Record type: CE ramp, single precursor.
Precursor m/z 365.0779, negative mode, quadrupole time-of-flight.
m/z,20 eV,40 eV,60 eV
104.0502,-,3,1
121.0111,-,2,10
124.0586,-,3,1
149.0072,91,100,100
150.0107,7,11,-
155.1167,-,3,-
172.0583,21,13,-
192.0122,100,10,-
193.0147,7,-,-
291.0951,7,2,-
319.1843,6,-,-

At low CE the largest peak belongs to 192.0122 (C9H6NO2S-); by high CE, 149.0072 (C8H5OS-) is largest.
Adduct	[M-H]-
Formula	C17H16F2N2O3S
Smiles	Cc1ccc(NC(=O)c2ccccc2SCC(N)=O)cc1OC(F)F
